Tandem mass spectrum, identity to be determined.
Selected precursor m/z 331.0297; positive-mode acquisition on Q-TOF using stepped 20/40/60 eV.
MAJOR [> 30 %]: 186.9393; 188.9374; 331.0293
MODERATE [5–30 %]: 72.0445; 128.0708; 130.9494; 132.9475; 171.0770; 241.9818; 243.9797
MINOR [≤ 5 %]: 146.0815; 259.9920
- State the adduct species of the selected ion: [M+H]+
- Best-fit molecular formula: C12H15BrN2O4
- Candidate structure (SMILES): C1(OCC(=O)NC)CN(C(=O)c2oc(Br)cc2C)C1
- Identify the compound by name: 2-{[1-(5-bromo-3-methylfuran-2-carbonyl)azetidin-3-yl]oxy}-N-methylacetamide
